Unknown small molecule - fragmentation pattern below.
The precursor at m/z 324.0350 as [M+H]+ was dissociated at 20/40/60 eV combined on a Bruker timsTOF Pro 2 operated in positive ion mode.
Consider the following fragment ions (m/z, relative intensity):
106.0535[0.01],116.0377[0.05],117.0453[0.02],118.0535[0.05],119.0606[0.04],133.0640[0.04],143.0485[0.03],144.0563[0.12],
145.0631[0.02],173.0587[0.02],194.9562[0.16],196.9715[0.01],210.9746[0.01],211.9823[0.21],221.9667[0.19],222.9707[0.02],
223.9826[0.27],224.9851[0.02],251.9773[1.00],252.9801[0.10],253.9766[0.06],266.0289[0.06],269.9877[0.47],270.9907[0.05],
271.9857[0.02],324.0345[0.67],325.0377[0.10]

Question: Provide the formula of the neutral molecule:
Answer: C13H14BrN3O2
Question: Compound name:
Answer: N-{4-bromo-1H-pyrrolo[2,3-c]pyridin-5-yl}-2-(cyclopropylmethoxy)acetamide
Question: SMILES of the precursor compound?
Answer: O=C(COCC1CC1)Nc1ncc2[nH]ccc2c1Br
